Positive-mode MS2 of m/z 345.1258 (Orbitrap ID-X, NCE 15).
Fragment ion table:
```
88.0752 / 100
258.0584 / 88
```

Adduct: [M+H]+
Neutral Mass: 344.1195
Precursor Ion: C18H21N2O3S+
Fragments: 258.0584 C14H12NO2S+; 88.0752 C4H10NO+
Neutral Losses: C4H9NO (morpholine) to 258.0584
Formula: C18H20N2O3S
Rdbe: 10
Groups: amide, benzene ring, morpholine, thiophene
Smiles: Cc1sc(NC(=O)c2ccccc2)c(C(=O)N2CCOCC2)c1C
